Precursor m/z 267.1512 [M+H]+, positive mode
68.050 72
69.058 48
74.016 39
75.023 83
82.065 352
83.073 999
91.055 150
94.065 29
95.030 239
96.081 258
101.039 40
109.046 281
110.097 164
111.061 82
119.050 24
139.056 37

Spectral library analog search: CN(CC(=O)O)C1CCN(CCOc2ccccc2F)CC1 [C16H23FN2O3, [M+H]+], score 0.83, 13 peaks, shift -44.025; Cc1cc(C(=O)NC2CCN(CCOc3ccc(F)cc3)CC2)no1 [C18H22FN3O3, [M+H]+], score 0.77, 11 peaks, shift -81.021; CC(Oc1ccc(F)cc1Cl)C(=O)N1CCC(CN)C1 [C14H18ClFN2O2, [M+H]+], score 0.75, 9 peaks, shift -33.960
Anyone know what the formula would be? C14H19FN2O2
Fragment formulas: 109.046 C7H6F+, 96.081 C6H10N+, 95.030 C6H4F+, 83.073 C5H9N+, 82.065 C5H8N+
Proposed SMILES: NC(=O)C1CCCCN1CCOc1cccc(F)c1
MS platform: Bruker timsTOF Pro 2
Energy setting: 60 eV
Collision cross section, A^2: 162.4
